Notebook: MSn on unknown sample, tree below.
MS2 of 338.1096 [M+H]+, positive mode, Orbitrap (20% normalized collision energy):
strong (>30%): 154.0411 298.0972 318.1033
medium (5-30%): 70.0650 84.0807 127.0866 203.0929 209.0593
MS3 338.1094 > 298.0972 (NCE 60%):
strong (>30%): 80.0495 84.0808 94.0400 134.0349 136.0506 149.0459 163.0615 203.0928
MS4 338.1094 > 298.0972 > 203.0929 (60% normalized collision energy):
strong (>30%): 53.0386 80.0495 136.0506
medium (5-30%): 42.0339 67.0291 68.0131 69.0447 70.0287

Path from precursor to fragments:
C11H18F2N5O3S+ -(F2H2)-> C11H16N5O3S+ -(CH5NO2S)-> C10H11N4O+
- Give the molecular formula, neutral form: C11H17F2N5O3S
- Compound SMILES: CNS(=O)(=O)C1CCN(C(=O)Nc2cnn(C)c2C(F)F)C1
